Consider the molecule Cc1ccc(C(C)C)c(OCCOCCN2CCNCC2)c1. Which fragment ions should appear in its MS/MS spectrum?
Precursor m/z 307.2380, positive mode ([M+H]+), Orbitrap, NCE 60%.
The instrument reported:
big peaks [above 30% of base peak]: 56.049 [C3H6N+] 58.065 [C3H8N+] 70.065 [C4H8N+] 84.068 [C4H8N2+] 84.080 [C5H10N+] 113.107 [C6H13N2+]
mid-size peaks [5-30%]: 42.034 [C2H4N+] 44.049 [C2H6N+] 91.054 [C7H7+] 98.083 [C5H10N2+] 99.091 [C5H11N2+] 172.087
small peaks [below 5%]: 72.080 [C4H10N+] 83.060 [C4H7N2+] 85.076 [C4H9N2+]
